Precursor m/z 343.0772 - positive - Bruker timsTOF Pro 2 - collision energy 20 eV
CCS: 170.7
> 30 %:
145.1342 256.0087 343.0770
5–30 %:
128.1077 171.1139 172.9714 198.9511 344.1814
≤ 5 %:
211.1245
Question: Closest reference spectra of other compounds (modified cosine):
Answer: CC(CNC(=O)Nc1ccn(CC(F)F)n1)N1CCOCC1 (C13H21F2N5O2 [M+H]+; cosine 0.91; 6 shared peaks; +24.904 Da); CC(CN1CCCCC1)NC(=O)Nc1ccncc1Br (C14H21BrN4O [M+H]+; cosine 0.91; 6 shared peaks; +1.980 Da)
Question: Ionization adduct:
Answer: [M+H]+
Question: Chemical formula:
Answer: C13H19BrN4O2
Question: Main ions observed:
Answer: 256.0087 C9H11BrN3O+; 198.9511 C6H4BrN2O+; 172.9714 C5H6BrN2+; 171.1139 C8H15N2O2+; 145.1342 C7H17N2O+; 128.1077 C7H14NO+
Question: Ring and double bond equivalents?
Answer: 6
Question: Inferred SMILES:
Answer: CC(CN1CCOCC1)NC(=O)Nc1ccncc1Br
